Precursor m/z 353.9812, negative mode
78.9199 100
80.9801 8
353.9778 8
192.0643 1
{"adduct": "[M-H]-", "formula": "C14H14BrNO3S", "name": "5-bromo-N-[(2,5-dimethoxyphenyl)methyl]thiophene-3-carboxamide", "smiles": "c1(CNC(=O)c2csc(Br)c2)cc(OC)ccc1OC", "instrument": "Bruker timsTOF Pro 2", "collision_energy": "20/40/60 eV combined", "ccs": "174.8"}
